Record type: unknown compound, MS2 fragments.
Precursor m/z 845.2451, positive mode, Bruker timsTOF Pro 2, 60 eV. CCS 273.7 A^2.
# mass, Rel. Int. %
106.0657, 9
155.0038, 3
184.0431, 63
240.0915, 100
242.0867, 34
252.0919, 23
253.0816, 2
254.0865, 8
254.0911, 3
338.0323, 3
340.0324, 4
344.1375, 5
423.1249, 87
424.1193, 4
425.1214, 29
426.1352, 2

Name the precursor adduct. [2M+H]+. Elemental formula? C19H23ClN4O3S. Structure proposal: CS(=O)(=O)Nc1ccc(CNc2ncc(C(=O)N3CCCCC3)cc2Cl)cc1. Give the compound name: N-[4-({[3-chloro-5-(piperidine-1-carbonyl)pyridin-2-yl]amino}methyl)phenyl]methanesulfonamide.
